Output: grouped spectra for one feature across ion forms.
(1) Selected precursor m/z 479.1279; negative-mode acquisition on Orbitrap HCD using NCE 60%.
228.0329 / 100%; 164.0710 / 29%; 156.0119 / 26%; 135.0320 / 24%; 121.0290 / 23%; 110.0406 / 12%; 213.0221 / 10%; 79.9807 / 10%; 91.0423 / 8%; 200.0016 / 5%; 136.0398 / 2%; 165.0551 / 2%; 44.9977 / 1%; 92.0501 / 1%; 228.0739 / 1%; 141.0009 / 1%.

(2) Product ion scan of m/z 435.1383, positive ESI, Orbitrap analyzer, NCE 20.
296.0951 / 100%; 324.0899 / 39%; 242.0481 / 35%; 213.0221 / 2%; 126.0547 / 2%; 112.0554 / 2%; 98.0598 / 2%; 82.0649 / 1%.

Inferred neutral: 434.1297 from 479.1279 as [M+HCOO]-, 434.1310 from 435.1383 as [M+H]+
formula	C21H23FN2O5S
fragments	from the [M+HCOO]- precursor, 228.0329 C9H10NO4S-, 213.0221 C9H9O4S-, 156.0119 C6H6NO2S-, 121.0290 C7H5O2-, 110.0406 C6H5FN-
smiles	CCOC(=O)c1cccc(S(=O)(=O)N2CCC(C(=O)Nc3ccc(F)cc3)CC2)c1
